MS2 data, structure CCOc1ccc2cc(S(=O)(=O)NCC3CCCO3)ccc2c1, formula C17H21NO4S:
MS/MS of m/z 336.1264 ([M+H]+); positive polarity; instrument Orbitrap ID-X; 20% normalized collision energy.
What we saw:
strong (>30%): 84.0806 [C5H10N+] 235.0426 [C12H11O3S+]
medium (5-30%): 199.0867 187.0755 171.0806 [C12H11O+] 336.1252 [C17H22NO4S+] 56.0494 [C3H6N+] 67.0540 [C5H7+]
